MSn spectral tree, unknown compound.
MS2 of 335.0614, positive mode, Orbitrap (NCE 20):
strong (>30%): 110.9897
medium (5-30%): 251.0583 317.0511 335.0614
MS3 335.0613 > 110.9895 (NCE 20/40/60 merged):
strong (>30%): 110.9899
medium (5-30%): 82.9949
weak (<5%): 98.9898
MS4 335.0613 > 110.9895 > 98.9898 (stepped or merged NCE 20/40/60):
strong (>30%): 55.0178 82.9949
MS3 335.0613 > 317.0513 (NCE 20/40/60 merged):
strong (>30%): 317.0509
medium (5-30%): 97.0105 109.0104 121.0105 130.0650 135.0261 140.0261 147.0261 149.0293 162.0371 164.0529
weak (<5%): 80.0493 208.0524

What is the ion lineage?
C16H16ClN2O2S+ -(C11H13ClN2O)-> C5H3OS+ -(C)-> C4H3OS+
C16H16ClN2O2S+ -(H2O)-> C16H14ClN2OS+
{"adduct": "[M+H]+", "formula": "C16H15ClN2O2S", "smiles": "O=C(NCC1CC(=O)N(c2ccc(Cl)cc2)C1)c1cccs1"}
